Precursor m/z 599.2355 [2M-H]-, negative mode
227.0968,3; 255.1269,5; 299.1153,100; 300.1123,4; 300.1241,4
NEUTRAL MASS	300.1222
FORMULA	C15H16N4O3
SMILES	Cc1nnc(-c2ccc(C(=O)NC3CC(C(=O)O)C3)cc2)[nH]1
INSTRUMENT	Bruker timsTOF Pro 2
COLLISION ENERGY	40 eV
CCS	237.5
